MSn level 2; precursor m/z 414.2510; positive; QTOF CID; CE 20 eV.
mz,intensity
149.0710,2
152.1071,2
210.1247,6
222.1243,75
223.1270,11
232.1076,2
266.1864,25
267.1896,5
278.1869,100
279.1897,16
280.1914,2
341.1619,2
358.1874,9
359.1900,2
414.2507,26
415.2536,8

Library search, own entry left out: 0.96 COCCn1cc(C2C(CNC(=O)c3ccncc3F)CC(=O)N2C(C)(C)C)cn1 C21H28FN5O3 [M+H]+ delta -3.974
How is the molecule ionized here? [M+H]+
Neutral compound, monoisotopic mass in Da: 413.2427
Which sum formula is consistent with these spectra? C22H31N5O3
Q: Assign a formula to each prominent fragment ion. 358.1874 C18H24N5O3+; 278.1869 C15H24N3O2+; 266.1864 C14H24N3O2+; 222.1243 C11H16N3O2+; 210.1247 C10H16N3O2+
Predicted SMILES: COCCn1cc(C2C(CNC(=O)c3cncc(C)c3)CC(=O)N2C(C)(C)C)cn1
